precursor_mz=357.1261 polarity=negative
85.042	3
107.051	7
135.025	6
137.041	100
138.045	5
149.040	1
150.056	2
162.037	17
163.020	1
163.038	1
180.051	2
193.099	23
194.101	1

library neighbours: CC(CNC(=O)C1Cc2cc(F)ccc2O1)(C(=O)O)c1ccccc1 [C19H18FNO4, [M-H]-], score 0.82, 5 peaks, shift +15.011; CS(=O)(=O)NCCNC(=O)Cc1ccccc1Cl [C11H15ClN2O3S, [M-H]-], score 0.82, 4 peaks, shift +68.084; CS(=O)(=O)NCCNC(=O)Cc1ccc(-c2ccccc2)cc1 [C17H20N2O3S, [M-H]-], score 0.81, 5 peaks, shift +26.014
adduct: [M-H]-
neutral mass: 358.1329
formula: C19H19FN2O4
precursor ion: C19H18FN2O4-
groups: amide, methoxy, benzene ring, aryl fluoride
smiles: COc1cccc(C(=O)NCCNC(=O)C2Cc3cc(F)ccc3O2)c1
instrument: Bruker timsTOF Pro 2
collision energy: 40 eV
ccs: 181.8
